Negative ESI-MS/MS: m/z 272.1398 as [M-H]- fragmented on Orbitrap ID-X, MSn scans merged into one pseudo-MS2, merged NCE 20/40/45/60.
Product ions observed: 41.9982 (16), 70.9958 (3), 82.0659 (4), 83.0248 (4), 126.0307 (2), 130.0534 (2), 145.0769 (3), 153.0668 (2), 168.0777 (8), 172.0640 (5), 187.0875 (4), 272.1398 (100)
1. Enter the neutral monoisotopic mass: 273.1477
2. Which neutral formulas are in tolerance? C15H19N3O2 (-2.4 ppm), C7H21ClFN7O (-3.4 ppm), C8H19N9S (-4.9 ppm); 7 CHNOPSFCl formulas within 5 ppm
3. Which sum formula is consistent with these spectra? C15H19N3O2
4. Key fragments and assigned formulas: 168.0777 C7H10N3O2-; 83.0248 C3H3N2O-; 41.9982 CNO-
5. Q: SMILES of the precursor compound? CC(Nc1cc(=O)n(C(C)C)c(=O)[nH]1)c1ccccc1
6. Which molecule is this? Mavacamten
